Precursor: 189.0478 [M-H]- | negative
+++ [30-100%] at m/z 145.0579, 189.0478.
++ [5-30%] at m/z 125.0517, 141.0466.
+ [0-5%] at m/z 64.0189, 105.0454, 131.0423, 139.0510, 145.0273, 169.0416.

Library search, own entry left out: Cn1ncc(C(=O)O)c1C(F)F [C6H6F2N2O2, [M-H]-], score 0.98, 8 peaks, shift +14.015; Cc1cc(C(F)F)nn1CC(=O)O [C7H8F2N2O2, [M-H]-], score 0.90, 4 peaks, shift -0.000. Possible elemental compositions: C12H11Cl (+0.8 ppm), C7H8F2N2O2 (-1.6 ppm), C10H7FN2O (+4.4 ppm); 4 CHNOPSFCl formulas within 5 ppm. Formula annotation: C7H8F2N2O2. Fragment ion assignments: 145.0579 C6H7F2N2-; 141.0466 C6H6FN2O-; 125.0517 C6H6FN2-. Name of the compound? 5-(difluoromethyl)-1,3-dimethyl-1H-pyrazole-4-carboxylic acid. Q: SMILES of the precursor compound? Cc1nn(C)c(C(F)F)c1C(=O)O. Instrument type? Orbitrap ID-X. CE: NCE 15.
